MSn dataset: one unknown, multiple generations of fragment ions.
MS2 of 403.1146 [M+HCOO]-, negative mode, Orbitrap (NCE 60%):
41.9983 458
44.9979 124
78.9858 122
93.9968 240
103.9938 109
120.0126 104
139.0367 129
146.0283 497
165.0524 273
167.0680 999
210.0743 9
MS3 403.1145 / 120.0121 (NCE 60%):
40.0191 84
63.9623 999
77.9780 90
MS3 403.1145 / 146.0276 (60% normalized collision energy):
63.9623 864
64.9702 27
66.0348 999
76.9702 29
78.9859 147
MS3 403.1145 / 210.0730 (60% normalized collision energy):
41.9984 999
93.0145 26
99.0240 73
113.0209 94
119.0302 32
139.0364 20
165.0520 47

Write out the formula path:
C17H21F2N2O5S-, minus C14H15F2NO3 gives C3H6NO2S-
1. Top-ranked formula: C16H20F2N2O3S
2. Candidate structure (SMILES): S(C)(=O)(=O)NC1CC(NC(=O)C2CC2(C)c2ccc(F)c(F)c2)C1
